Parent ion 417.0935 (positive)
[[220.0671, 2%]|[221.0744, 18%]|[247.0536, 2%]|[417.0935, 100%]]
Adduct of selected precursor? [M+H]+. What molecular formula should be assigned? C20H20N2O4S2. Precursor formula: C20H21N2O4S2+. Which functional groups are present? amide, sulfone, methoxy, benzene ring, thiazole. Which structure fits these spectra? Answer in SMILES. COc1ccc(-c2nc(NC(=O)CS(=O)(=O)c3ccc(C)cc3)sc2C)cc1. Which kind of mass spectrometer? Orbitrap ID-X. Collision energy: NCE 20%.
